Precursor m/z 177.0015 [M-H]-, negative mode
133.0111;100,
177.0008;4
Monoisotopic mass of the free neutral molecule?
178.0089
Based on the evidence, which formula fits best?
C9H6O2S
Identify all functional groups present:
carboxylic acid, benzene ring, thiophene
SMILES:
c12ccccc1sc(C(=O)O)c2
Instrument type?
Orbitrap ID-X
Collision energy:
NCE 15
